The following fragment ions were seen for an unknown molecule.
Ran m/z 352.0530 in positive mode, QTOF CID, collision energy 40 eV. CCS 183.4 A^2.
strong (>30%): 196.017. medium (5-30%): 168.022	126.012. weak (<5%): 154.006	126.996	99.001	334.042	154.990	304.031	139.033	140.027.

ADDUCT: [M+H]+
FORMULA: C15H14ClN3O3S
SMILES: CC(=O)Nc1ccc(Cl)c(C(=O)Nc2nc3c(s2)COCC3)c1
